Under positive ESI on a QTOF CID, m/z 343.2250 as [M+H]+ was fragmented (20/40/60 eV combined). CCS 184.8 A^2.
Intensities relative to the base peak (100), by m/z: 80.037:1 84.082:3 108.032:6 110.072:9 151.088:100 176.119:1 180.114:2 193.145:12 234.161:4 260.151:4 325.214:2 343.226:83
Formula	C18H26N6O
Smiles	Cc1ccc(NC2CCN(C(=O)c3cc(CC(C)C)n[nH]3)CC2)nn1
